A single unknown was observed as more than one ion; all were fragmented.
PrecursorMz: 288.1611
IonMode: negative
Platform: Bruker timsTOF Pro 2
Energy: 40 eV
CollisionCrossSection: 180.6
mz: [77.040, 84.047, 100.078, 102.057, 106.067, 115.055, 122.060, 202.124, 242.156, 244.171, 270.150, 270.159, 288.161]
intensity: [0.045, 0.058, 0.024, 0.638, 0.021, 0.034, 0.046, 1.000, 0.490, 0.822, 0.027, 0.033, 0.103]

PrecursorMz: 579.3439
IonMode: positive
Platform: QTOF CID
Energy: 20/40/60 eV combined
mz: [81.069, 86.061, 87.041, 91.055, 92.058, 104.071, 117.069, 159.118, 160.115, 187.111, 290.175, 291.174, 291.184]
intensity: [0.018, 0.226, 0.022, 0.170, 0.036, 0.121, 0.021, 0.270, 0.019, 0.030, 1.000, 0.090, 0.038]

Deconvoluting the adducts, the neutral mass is 289.1684 from 288.1611 as [M-H]-, 289.1683 from 579.3439 as [2M+H]+.
1. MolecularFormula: C17H23NO3
2. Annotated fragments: from the [M-H]- precursor, 244.171 C16H22NO-, 242.156 C16H20NO-, 202.124 C13H16NO-, 102.057 C4H8NO2-, 84.047 C4H6NO-
3. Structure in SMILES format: O=C(O)CCCNC(=O)C1CCC(c2ccccc2)CC1
